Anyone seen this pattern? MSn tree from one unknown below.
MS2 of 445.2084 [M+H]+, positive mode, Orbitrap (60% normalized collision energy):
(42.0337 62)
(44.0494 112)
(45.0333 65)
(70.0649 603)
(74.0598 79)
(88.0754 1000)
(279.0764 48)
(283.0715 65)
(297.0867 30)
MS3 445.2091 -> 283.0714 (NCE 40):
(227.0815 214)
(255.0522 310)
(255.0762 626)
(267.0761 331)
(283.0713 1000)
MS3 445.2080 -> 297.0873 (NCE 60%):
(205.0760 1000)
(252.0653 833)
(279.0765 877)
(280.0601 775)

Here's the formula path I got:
C22H29N4O6+ -(C7H18N2O2)-> C15H11N2O4+
C22H29N4O6+ -(C6H16N2O2)-> C16H13N2O4+
Formula	C22H28N4O6
Name	mitoxantrone
Smiles	C(CO)NCCNc1ccc(NCCNCCO)c2c1C(=O)c1c(O)ccc(O)c1C2=O
